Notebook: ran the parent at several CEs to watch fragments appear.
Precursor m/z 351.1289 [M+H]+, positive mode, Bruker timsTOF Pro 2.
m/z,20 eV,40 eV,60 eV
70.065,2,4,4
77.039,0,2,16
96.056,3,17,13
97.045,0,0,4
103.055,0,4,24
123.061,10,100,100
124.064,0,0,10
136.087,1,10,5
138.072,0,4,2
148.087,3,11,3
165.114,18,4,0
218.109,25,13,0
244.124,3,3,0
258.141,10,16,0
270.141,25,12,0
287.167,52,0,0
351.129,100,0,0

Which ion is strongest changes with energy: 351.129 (C16H20FN4O2S+) at the low end, 123.061 (C8H8F+) at the high end.
fragments: 148.087 C8H10N3+, 123.061 C8H8F+, 103.055 C8H7+, 96.056 C4H6N3+, 77.039 C6H5+
formula: C16H19FN4O2S
smiles: Cc1ccc(CS(=O)(=O)Nc2ccc(C3CCCN3)nn2)c(F)c1
